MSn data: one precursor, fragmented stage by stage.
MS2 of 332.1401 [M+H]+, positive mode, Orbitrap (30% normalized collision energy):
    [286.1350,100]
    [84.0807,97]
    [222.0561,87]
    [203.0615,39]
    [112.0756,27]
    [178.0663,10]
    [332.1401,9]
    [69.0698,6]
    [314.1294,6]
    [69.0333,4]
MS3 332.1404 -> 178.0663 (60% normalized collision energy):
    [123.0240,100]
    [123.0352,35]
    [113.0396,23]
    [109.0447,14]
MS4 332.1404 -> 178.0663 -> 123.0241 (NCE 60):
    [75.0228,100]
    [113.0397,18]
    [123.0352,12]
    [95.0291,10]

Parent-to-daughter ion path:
C17H19FN3O3+ -(C7H10N2O2)-> C10H9FNO+ -(C3H5N)-> C7H4FO+
{"formula": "C17H18FN3O3", "smiles": "Cc1oc(-c2ccccc2F)nc1C(=O)NC1C(=O)NCCC1C"}
